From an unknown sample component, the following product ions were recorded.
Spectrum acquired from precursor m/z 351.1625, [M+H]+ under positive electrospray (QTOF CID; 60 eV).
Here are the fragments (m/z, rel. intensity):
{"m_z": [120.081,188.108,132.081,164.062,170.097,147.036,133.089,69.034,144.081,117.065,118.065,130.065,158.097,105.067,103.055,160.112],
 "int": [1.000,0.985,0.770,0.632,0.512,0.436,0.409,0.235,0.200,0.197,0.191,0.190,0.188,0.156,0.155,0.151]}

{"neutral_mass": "350.1543", "formula": "C20H19FN4O", "groups": "lactam; aniline nitrogen; benzene ring; pyrimidine; aryl fluoride", "smiles": "CC(Nc1ncnc2c(F)cccc12)c1ccc(N2CCCC2=O)cc1"}
